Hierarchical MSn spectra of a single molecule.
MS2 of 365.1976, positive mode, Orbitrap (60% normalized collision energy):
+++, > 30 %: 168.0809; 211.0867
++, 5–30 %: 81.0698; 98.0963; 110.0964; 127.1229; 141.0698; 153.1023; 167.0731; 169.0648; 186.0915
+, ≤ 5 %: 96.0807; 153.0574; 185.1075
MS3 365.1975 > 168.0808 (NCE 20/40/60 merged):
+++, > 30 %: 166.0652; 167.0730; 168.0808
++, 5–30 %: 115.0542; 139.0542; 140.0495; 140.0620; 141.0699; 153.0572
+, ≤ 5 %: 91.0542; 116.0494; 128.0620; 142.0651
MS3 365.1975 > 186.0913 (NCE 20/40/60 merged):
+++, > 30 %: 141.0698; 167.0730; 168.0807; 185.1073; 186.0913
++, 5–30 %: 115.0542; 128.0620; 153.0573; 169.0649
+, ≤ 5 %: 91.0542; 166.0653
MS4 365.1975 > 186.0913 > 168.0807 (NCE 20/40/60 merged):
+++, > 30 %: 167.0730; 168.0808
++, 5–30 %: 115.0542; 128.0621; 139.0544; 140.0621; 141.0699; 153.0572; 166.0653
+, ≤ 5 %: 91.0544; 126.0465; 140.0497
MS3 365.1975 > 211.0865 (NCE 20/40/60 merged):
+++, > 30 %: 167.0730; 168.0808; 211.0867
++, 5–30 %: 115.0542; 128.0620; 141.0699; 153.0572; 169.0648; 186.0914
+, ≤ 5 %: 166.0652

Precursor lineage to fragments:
C21H25N4O2+ -(C9H15N3O2)-> C12H10N+
C21H25N4O2+ -(C8H14N2O)-> C13H11N2O+
adduct	[M+H]+
formula	C21H24N4O2
smiles	Cc1nc(NC(=O)N2CC(=O)NC3CCCCC32)ccc1-c1ccccc1
